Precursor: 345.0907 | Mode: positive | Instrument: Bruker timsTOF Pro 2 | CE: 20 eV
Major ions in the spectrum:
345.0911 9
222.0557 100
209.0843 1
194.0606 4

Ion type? [M+H]+
Formula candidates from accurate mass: C25H12O2 (-0.9 ppm), C17H16N2O4S (+1.0 ppm), C12H23Cl2N2O3P (+3.2 ppm), C22H13FO3 (-4.2 ppm), C17H16F4OS (-6.9 ppm); 102 CHNOPSFCl formulas within 10 ppm
Which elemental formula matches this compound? C17H16N2O4S
The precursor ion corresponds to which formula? C17H17N2O4S+
Canonical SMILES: CS(=O)(=O)CCNC(=O)c1ccc2noc(-c3ccccc3)c2c1
